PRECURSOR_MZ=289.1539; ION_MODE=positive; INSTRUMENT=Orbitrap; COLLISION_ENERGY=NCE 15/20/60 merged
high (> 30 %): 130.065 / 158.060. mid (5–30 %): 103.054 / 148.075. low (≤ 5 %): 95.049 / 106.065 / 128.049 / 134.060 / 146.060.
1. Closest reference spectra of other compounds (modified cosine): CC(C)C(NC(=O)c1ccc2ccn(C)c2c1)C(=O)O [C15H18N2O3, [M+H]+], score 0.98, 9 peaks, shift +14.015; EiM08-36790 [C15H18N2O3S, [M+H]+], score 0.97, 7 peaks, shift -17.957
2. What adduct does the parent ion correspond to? [M+H]+
3. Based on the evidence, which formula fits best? C16H20N2O3
4. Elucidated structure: CC(C)CC(NC(=O)c1ccc2ccn(C)c2c1)C(=O)O
